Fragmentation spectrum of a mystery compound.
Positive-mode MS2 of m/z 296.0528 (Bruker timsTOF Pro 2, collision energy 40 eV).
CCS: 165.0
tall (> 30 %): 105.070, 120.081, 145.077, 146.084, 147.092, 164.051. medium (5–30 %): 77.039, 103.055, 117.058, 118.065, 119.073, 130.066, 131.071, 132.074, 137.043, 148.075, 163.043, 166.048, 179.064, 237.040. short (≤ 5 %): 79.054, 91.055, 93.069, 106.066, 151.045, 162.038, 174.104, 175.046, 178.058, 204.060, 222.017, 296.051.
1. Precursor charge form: [M+H]+
2. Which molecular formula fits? C12H13N3O2S2
3. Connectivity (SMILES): Cc1cccc(C)c1Nc1nnc(SCC(=O)O)s1
